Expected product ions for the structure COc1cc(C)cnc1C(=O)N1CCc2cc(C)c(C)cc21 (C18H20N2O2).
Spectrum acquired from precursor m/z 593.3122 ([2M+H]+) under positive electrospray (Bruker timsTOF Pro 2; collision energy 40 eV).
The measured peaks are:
+++ above 30% of base peak: 297.161 / 150.056
++ 5-30%: 122.059 / 92.049
Collision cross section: 234.3
